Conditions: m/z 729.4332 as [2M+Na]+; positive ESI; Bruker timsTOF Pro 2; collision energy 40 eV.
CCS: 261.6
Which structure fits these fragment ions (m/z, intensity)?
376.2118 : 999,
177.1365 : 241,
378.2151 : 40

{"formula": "C20H27N5O", "groups": "tertiary amine, urea, benzene ring, pyrrolidine, pyrazole", "smiles": "c1c(CNC(=O)N2CCCC2CN2CCCC2)cnn1-c1ccccc1"}
